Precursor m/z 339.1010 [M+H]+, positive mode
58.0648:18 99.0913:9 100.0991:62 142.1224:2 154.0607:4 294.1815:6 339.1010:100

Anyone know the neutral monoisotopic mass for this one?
338.0936
Formula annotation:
C15H18N2O5S
Q: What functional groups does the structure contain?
carboxylic acid, tertiary amine, sulfonamide, benzene ring, piperazine, furan
Report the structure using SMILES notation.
o1c(C(=O)O)c(C)c2cc(S(=O)(=O)N3CCN(C)CC3)ccc12
Identify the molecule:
3-methyl-5-(4-methylpiperazin-1-yl)sulfonyl-1-benzofuran-2-carboxylic acid
MS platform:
Orbitrap ID-X
CE:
NCE 20
